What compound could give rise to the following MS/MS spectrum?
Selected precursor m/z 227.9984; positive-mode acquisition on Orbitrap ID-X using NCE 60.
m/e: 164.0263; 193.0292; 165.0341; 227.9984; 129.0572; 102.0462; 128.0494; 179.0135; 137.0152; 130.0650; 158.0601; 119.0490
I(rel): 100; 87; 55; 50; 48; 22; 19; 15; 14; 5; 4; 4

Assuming [M+H]+, what neutral mass results? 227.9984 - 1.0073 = 226.9911 Da.
9 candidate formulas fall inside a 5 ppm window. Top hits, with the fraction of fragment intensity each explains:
C5H4ClF2N3O3 +0.9 ppm, 79%
C10H7Cl2NO +2.9 ppm, 100%
C9H7ClNO2P +3.7 ppm, 99%
Note: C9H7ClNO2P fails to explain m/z 158.0601, but C10H7Cl2NO accounts for it as C10H8NO+.
Fragment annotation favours C10H7Cl2NO, with a +2.9 ppm error and RDBE of 7.
Main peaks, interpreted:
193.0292 C10H8ClNO+, loss of a chlorine radical (Cl)
179.0135 C9H6ClNO+, loss of CH2Cl
165.0341 C9H8ClN+, loss of CClO
164.0263 C9H7ClN+, loss of CHClO
158.0601 C10H8NO+, loss of Cl2
130.0650 C9H8N+, loss of CCl2O
129.0572 C9H7N+, loss of CHCl2O
128.0494 C9H6N+, loss of CH2Cl2O
Answer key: Chlorquinaldol (C10H7Cl2NO); SMILES Cc1ccc2c(Cl)cc(Cl)c(O)c2n1
Chemical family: Quinolines and derivatives / Haloquinolines
